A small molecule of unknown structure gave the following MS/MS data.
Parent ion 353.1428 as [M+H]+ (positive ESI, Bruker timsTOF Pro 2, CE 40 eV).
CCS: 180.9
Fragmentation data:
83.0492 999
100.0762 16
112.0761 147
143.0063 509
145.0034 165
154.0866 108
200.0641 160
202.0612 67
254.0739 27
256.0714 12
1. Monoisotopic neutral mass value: 352.1354
2. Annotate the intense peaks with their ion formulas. 200.0641 C10H12ClFN+, 154.0866 C8H12NO2+, 143.0063 C7H5ClF+, 112.0761 C6H10NO+, 83.0492 C5H7O+
3. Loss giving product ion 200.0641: C8H11NO2
4. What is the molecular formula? C18H22ClFN2O2
5. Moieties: amide; benzene ring; aryl fluoride; aryl chloride
6. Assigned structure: CC1CC1C(=O)NCCC(=O)N(Cc1c(F)cccc1Cl)C1CC1
